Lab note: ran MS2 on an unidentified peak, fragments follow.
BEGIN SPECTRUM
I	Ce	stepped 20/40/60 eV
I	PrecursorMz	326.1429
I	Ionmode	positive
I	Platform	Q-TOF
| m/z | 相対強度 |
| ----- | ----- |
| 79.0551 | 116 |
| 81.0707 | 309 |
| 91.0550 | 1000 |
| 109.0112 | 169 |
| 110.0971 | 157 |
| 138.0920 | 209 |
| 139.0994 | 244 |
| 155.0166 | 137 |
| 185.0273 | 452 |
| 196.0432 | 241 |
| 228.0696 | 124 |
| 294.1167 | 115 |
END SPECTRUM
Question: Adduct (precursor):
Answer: [M+H]+
Question: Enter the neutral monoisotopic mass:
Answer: 325.1348
Question: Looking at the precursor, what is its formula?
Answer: C16H24NO4S+
Question: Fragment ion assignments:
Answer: 185.0273 C8H9O3S+, 91.0550 C7H7+, 81.0707 C6H9+
Question: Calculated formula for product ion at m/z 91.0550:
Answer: C7H7+
Question: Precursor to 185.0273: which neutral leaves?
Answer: C8H15NO
Question: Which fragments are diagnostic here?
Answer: 91.0550 = benzyl/tropylium
Question: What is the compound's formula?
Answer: C16H23NO4S
Question: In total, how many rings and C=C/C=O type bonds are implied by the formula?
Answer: 6
Question: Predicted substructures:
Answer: methoxy, sulfonamide, benzene ring
Question: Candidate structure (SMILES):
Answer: COCc1ccccc1S(=O)(=O)N1CCOCC2(CCC2)C1
